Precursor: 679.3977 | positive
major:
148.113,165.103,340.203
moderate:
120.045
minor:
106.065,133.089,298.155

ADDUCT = [2M+H]+
FORMULA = C20H25N3O2
FRAGMENTS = 340.203 C20H26N3O2+, 298.155 C17H20N3O2+, 165.103 C9H13N2O+, 148.113 C10H14N+, 120.045 C7H6NO+
SMILES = CC(C)c1ccccc1NCC(=O)Nc1ccc(C(=O)N(C)C)cc1
INSTRUMENT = Bruker timsTOF Pro 2
COLLISION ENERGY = 20/40/60 eV combined
CCS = 266.9
